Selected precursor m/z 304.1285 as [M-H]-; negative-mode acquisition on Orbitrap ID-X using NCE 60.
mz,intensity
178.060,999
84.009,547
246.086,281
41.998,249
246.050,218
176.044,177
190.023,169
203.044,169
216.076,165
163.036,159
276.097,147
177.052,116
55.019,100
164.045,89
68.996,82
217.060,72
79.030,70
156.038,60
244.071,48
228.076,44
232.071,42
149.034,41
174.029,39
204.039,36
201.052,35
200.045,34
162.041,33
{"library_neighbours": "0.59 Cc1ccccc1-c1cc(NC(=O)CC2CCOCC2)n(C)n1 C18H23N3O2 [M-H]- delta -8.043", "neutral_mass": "305.1351", "candidate_formulas": "C13H18F3N3O2 (+2.2 ppm), C18H21ClFN (+3.7 ppm), C12H23ClF3NO2 (-3.8 ppm); 13 CHNOPSFCl formulas within 5 ppm", "formula": "C13H18F3N3O2", "fragments": "246.086 C10H11F3N3O-, 178.060 C6H7F3N3-, 41.998 CNO-", "diagnostic_ions": "41.998 = cyanate", "groups": "amide; methoxy; pyrazole; trifluoromethyl", "smiles": "COCC1(C(=O)Nc2c(C)c(C(F)(F)F)nn2C)CCC1"}
